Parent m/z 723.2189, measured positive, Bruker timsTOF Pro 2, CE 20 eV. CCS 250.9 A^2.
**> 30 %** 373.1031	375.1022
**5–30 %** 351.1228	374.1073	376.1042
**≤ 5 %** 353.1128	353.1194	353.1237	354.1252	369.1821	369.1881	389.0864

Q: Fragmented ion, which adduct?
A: [2M+Na]+
Q: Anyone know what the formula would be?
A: C16H19ClN4O3
